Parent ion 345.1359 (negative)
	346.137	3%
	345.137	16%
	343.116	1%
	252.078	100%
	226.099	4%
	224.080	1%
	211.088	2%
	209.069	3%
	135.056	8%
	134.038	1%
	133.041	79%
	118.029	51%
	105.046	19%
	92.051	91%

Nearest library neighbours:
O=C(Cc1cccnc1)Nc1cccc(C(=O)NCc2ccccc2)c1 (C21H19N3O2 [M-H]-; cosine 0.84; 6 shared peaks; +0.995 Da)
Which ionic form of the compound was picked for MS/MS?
[M-H]-
neutral_monoisotopic_mass:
346.1430
Top-ranked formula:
C20H18N4O2
State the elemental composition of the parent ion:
C20H17N4O2-
Peak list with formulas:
252.078 C14H10N3O2-, 133.041 C7H5N2O-, 118.029 C7H4NO-, 105.046 C6H5N2-, 92.051 C6H6N-
Structure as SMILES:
Cc1ncccc1C(=O)Nc1cccc(C(=O)NCc2ccccn2)c1
Which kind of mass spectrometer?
Bruker timsTOF Pro 2
Collision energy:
40 eV
CCS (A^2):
191.4
